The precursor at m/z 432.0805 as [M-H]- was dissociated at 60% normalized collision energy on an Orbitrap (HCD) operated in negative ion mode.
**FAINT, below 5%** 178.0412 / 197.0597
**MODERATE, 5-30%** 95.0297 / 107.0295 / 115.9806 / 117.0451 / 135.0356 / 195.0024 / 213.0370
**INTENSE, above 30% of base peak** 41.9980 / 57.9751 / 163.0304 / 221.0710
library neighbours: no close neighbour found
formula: C23H16FN3O3S
smiles: O=C(CSc1nnc(-c2cccc(F)c2)o1)Nc1ccccc1C(=O)c1ccccc1
name: N-(2-benzoylphenyl)-2-[[5-(3-fluorophenyl)-1,3,4-oxadiazol-2-yl]sulfanyl]acetamide
